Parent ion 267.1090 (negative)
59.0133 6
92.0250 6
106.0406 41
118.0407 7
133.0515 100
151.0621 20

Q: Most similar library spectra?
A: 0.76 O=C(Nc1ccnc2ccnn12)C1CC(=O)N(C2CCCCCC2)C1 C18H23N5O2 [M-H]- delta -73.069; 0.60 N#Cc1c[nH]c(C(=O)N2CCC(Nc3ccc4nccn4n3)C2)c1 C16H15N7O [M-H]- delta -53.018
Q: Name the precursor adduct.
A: [M-H]-
Q: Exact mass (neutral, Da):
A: 268.1172
Q: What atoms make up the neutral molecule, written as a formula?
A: C11H16N4O4
Q: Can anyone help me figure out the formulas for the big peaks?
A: 151.0621 C6H7N4O-; 133.0515 C6H5N4-; 106.0406 C5H4N3-
Q: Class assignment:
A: Imidazodiazepines
Q: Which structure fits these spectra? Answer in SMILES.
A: C(O)C1OC(n2cnc3c2NC=NCC3O)CC1O
Q: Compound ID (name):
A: pentostatin
Q: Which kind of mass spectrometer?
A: Orbitrap ID-X
Q: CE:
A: NCE 60
